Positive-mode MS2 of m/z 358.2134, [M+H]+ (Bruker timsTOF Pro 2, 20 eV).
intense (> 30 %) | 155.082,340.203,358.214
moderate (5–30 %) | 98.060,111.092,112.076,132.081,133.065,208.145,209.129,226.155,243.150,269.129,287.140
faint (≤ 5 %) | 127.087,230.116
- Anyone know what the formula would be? C20H27N3O3
- Report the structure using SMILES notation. C1(NC(=O)C2CCN(C(=O)N3CCCC3)CC2)c2ccccc2CC1O
